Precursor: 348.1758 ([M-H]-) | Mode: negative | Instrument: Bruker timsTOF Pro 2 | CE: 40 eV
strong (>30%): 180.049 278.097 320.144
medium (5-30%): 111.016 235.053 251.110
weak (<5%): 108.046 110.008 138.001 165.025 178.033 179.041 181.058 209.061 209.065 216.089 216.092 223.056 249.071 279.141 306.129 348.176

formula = C18H27N3O2S
neutral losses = C2H4 (ethylene) to 320.144
rdbe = 7
name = 5-cyclopropaneamido-N-{2-[cyclopropyl(propan-2-yl)amino]ethyl}-3-methylthiophene-2-carboxamide
smiles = Cc1cc(NC(=O)C2CC2)sc1C(=O)NCCN(C(C)C)C1CC1
